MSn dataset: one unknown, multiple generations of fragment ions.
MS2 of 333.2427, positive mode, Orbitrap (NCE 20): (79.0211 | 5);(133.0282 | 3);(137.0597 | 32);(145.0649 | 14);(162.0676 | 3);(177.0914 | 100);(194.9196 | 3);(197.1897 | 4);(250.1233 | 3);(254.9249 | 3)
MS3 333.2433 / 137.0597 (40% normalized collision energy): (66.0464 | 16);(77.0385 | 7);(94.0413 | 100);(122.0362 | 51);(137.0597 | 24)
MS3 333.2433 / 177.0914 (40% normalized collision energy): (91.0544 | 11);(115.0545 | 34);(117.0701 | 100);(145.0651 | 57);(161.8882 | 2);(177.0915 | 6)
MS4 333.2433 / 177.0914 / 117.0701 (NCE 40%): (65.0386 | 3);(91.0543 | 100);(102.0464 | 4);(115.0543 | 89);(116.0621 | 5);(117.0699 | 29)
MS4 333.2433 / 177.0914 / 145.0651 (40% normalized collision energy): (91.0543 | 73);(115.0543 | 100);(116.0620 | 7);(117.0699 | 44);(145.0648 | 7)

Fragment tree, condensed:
C21H33O3+, minus C13H24O gives C8H9O2+
C21H33O3+, minus C10H20O gives C11H13O2+, minus C2H4O2 gives C9H9+
C21H33O3+, minus C10H20O gives C11H13O2+, minus CH4O gives C10H9O+
ADDUCT	[M+H-H2O]+
FORMULA	C21H34O4
CLASS	Benzenoids > Phenols > Methoxyphenols
SMILES	CCCCCCCCCC(O)CC(=O)CCc1ccc(O)c(OC)c1
NAME	10-Gingerol
MAIN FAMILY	Zingiberaceae
